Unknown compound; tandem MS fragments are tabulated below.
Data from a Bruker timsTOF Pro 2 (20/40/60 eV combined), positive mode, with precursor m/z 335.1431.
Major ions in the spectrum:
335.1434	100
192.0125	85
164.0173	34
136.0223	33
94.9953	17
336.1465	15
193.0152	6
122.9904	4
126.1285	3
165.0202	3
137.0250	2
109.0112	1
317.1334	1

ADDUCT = [M+H]+
FORMULA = C17H22N2O3S
SMILES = n1c(-c2cc(C(=O)N3CCC(CO)(CCC)C3)co2)csc1C
